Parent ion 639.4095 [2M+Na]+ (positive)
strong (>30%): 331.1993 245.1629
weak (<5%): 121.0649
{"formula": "C17H28N2O3", "fragments": "331.1993 C17H28N2NaO3+; 245.1629 C13H22N2NaO+", "smiles": "CC1CC(N2CCCN(C(=O)CC3CCCC3)CC2)C(=O)O1", "instrument": "Bruker timsTOF Pro 2", "collision_energy": "60 eV", "ccs": "250.1"}
